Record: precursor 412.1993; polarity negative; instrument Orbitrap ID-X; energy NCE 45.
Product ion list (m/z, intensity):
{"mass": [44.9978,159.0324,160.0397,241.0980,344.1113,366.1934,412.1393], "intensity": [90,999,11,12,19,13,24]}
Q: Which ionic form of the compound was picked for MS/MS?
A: [M+HCOO]-
Q: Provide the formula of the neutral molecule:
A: C20H25N5O2
Q: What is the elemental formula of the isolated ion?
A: C21H26N5O4-
